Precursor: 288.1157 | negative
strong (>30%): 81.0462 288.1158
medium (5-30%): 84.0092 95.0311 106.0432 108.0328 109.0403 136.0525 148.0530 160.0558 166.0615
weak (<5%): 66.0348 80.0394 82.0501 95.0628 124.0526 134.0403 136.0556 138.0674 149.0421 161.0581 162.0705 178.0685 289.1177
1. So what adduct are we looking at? [M-H]-
2. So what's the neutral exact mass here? 289.1227
3. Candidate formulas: C15H16FN3O2 (+1.1 ppm), C12H17F2N3O3 (-2.8 ppm), C10H16F5N3O (+5.6 ppm); 26 CHNOPSFCl formulas within 10 ppm
4. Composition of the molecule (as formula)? C15H16FN3O2
5. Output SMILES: Cc1[nH]ncc1C(=O)N1CC(O)CC1c1ccc(F)cc1
6. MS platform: Bruker timsTOF Pro 2
7. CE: 40 eV
8. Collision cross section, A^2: 171.3
